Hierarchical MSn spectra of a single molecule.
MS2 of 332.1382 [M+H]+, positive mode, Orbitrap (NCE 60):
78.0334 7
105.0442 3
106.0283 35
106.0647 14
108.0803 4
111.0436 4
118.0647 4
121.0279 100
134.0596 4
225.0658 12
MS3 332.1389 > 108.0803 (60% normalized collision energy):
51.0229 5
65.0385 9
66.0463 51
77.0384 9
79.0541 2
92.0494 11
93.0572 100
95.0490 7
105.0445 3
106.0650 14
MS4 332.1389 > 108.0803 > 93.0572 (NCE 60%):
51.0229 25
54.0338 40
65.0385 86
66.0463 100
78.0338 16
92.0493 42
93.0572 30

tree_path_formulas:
C20H18N3O2+ -(C13H8N2O2)-> C7H10N+ -(CH3)-> C6H7N+
1. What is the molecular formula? C20H17N3O2
2. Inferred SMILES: CN(C(=O)c1ccc(NC(=O)c2ccncc2)cc1)c1ccccc1
